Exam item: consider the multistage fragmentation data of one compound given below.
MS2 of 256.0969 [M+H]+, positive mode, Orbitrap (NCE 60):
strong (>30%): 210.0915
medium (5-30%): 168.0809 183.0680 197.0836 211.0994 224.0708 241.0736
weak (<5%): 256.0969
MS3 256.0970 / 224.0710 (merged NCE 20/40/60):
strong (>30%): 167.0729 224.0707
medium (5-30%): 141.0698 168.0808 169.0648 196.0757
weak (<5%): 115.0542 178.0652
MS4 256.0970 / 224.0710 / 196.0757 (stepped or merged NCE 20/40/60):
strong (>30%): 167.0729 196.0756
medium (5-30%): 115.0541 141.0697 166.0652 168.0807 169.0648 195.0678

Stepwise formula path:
C15H14NO3+, minus CH4O gives C14H10NO2+, minus CO gives C13H10NO+
Assigned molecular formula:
C15H13NO3
Identify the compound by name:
pranoprofen
Top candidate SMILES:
CC(C(=O)O)c1ccc2c(c1)Cc1cccnc1O2
